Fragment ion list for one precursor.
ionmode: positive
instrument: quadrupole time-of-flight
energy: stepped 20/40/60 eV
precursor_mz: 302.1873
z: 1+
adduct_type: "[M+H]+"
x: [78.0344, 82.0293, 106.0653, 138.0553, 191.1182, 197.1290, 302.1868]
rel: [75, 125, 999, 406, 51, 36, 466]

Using [M+H]+, the arithmetic 302.1873 - 1.0073 gives 301.1800 Da for M.
Q: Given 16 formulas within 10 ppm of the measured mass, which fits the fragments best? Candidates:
C14H24FN3O3 -0.5 ppm, 85%
C15H28NO3P -2.2 ppm, 83%
C17H23N3O2 +3.3 ppm, 88%
C14H27N3O2S -7.9 ppm, 85%
C10H20FN9O +8.4 ppm, 62%
Preferred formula C17H23N3O2 -- +3.3 ppm, RDBE 8, strongest fragment support.
What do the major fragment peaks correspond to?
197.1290 C10H17N2O2+, loss of C7H7N
191.1182 C11H15N2O+, loss of C6H9NO
138.0553 C7H8NO2+, loss of C10H16N2
106.0653 C7H8N+, loss of C10H16N2O2
82.0293 C4H4NO+, loss of C13H20N2O
78.0344 C5H4N+, loss of C12H20N2O2
Putative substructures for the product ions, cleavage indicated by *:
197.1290 *N(CCC)C(=O)c1c(C)noc1CC
191.1182 *C(=O)N(CCC)CCc1ccccn1
138.0553 *C(=O)c1c(C)noc1CC
106.0653 *CCc1ccccn1
Correct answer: CCCN(CCc1ccccn1)C(=O)c1c(C)noc1CC with formula C17H23N3O2
